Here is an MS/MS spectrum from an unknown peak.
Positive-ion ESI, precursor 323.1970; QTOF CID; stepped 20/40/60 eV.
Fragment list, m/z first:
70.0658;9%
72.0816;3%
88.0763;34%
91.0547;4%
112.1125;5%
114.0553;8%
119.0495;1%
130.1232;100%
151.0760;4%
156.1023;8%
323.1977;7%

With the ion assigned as [M+H]+, the free molecule has mass 323.1970 - 1.0073 = 322.1897.
Accurate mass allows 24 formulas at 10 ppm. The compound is C17H26N2O4 (+1.4 ppm, 6 rings plus double bonds).
How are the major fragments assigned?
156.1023 C8H14NO2+, loss of C9H13NO2
130.1232 C7H16NO+, loss of C10H11NO3
114.0553 C5H8NO2+, loss of C12H19NO2
88.0763 C4H10NO+, loss of C13H17NO3
70.0658 C4H8N+, loss of C13H19NO4
For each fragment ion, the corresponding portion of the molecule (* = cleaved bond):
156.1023 *C(=O)N1CCC(C)OC(C)C1
130.1232 *N1CCC(C)OC(C)C1
Identified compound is rac-(2R,7S)-N-[2-(4-hydroxy-3-methoxyphenyl)ethyl]-2,7-dimethyl-1,4-oxazepane-4-carboxamide; C17H26N2O4; COc1cc(CCNC(=O)N2CCC(C)OC(C)C2)ccc1O
